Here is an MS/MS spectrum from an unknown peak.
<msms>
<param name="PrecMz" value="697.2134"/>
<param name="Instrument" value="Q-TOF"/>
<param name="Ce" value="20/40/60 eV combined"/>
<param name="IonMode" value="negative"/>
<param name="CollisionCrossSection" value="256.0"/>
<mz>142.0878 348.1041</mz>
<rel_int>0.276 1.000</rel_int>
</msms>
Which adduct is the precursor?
[2M-H]-
Suggest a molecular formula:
C16H19N3O4S
Annotated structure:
s1cccc1-c1noc(CCC(=O)NC2(C(=O)O)CCCCC2)n1
